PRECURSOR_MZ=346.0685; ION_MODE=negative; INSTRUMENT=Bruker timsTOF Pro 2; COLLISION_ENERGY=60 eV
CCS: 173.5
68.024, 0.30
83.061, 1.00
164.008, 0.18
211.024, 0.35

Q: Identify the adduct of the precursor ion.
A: [M-H]-
Q: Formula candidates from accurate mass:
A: C12H13F3N5O2P (-0.3 ppm), C13H13ClF3N5O (-0.9 ppm), C11H18ClF3N3O2P (-5.6 ppm), C11H15ClFN7OS (+7.6 ppm), C11H23FNO4PS2 (-9.3 ppm); 98 CHNOPSFCl formulas within 10 ppm
Q: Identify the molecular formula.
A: C13H13ClF3N5O
Q: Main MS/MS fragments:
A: 68.024 C2H2N3-
Q: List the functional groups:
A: amide; pyridine; trifluoromethyl; aryl chloride
Q: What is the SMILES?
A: CC(C)n1ncnc1CNC(=O)c1ncc(C(F)(F)F)cc1Cl
